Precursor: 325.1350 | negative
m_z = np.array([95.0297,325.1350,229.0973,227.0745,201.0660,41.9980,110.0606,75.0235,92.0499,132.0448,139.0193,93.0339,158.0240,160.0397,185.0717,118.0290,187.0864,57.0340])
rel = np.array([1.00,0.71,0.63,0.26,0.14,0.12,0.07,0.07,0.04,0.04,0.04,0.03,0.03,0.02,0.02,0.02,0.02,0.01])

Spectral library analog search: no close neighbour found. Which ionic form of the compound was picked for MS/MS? [M-H]-. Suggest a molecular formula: C19H19FN2O2. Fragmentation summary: 229.0973 C13H13N2O2-; 201.0660 C11H9N2O2-; 95.0297 C6H4F-. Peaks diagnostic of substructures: 41.9980 = cyanate. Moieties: amide; benzene ring; pyrrolidine; aryl fluoride. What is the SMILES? O=C(Nc1ccc(CC(=O)N2CCCC2)cc1)c1cccc(F)c1. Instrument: Orbitrap ID-X. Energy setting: NCE 45.
